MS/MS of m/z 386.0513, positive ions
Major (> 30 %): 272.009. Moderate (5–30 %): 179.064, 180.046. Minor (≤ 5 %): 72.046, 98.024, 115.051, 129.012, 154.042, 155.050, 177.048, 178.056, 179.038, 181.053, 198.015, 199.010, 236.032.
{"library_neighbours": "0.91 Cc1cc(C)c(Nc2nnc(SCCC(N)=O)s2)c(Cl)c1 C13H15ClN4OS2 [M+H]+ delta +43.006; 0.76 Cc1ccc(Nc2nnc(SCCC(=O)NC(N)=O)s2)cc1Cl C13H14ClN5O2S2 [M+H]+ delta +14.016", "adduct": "[M+H]+", "candidate_formulas": "C14H16ClN5O2S2 (+1.6 ppm), C9H17Cl2F3N5O2P (-2.3 ppm), C17H6F3N5O3 (+4.5 ppm), C9H13F6N5OS2 (-6.6 ppm), C12H15ClF3N5S2 (+8.0 ppm); 182 CHNOPSFCl formulas within 10 ppm", "formula": "C14H16ClN5O2S2", "precursor_ion": "C14H17ClN5O2S2+", "fragments": "272.009 C10H11ClN3S2+; 236.032 C10H10N3S2+; 154.042 C8H9ClN+; 72.046 C3H6NO+", "smiles": "Cc1cc(C)c(Nc2nnc(SCCC(=O)NC(N)=O)s2)c(Cl)c1", "instrument": "Bruker timsTOF Pro 2", "collision_energy": "40 eV", "ccs": "187.0"}
